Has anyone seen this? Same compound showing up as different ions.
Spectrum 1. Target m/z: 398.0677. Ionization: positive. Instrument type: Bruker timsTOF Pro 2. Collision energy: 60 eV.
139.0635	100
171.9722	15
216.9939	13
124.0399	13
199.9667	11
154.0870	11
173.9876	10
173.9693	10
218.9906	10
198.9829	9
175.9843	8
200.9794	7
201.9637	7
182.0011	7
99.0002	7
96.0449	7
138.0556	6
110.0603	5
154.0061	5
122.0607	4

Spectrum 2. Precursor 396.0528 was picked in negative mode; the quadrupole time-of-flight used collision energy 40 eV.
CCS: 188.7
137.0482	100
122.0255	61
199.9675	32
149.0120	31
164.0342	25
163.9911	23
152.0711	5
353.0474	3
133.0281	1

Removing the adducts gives 397.0604 from 398.0677 as [M+H]+; 397.0601 from 396.0528 as [M-H]-.
- Neutral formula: C17H17Cl2N3O4
- Write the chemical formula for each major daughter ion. from the [M-H]- precursor, 199.9675 C8H4Cl2NO-; 164.0342 C8H6NO3-; 163.9911 C8H3ClNO-; 152.0711 C8H10NO2-
- Deduced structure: c1c(NCC(=O)Nc2cc(OC)ccc2OC)c(Cl)cc(Cl)c1C(N)=O
